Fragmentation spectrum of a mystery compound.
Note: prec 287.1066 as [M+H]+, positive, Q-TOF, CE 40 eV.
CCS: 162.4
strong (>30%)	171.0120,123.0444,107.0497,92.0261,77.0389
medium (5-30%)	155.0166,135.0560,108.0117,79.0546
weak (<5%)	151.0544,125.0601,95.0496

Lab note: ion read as [M+H]+, so M = 287.1066 - 1.0073 = 286.0993 Da.
Elemental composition C12H18N2O4S (+2.1 ppm, RDBE 5), picked from 42 formulas within 10 ppm.
Main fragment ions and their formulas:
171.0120 C7H7O3S+, loss of C5H12N2O
155.0166 C7H7O2S+, loss of C5H12N2O2
108.0117 C2H6NO2S+, loss of C10H13NO2
107.0497 C7H7O+, loss of C5H12N2O3S
92.0261 C6H4O+, loss of C6H15N2O3S
79.0546 C6H7+, loss of C6H12N2O4S
77.0389 C6H5+, loss of C6H14N2O4S; phenyl
Matched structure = 2-(4-methoxybenzenesulfonamido)-N,N-dimethylpropanamide, C12H18N2O4S, COc1ccc(S(=O)(=O)NC(C)C(=O)N(C)C)cc1
